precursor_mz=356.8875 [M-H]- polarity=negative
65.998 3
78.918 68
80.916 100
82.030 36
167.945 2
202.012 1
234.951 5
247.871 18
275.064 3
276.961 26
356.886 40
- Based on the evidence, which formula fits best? C11H8Br2N2O2
- Which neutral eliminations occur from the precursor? BrH (hydrogen bromide) to 276.961
- Any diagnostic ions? 78.918 = bromide
- What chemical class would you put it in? Benzene and substituted derivatives / Anilides
- SMILES: CC(O)=C(C#N)C(=O)Nc1cc(Br)ccc1Br
- Compound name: lfm-a13
- Instrument: Orbitrap ID-X
- Which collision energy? merged NCE 20/30/60
